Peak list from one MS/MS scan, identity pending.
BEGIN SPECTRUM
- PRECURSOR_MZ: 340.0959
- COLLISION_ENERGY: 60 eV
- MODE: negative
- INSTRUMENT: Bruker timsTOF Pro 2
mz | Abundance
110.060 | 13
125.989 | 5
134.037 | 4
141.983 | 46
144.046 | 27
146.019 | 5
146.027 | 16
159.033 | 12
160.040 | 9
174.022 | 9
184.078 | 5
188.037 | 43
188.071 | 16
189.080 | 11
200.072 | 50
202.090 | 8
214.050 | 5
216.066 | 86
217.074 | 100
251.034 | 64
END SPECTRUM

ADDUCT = [M-H]-
FORMULA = C16H20ClNO5
SMILES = CCOc1c(Cl)cc(C(=O)N2CCCCC2C(=O)O)cc1OC
